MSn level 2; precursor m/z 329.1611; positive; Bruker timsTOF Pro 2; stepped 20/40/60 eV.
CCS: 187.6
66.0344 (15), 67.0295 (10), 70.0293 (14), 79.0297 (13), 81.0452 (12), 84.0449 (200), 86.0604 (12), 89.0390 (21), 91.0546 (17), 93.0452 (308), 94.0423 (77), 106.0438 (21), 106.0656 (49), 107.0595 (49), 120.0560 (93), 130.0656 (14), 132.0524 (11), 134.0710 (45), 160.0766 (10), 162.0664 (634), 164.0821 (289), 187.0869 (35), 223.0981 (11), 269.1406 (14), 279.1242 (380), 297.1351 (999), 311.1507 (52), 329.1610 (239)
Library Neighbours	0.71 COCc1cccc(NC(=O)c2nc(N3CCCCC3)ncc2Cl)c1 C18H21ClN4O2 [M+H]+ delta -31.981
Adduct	[M+H]+
Candidate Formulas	C17H20N4O3 (+0.9 ppm), C17H28O2S2 (+2.3 ppm), C10H17FN10O2 (+5.6 ppm); 45 CHNOPSFCl formulas within 10 ppm
Formula	C17H20N4O3
Smiles	COCc1cccc(NC(=O)c2ccnc(N3CCOCC3)n2)c1
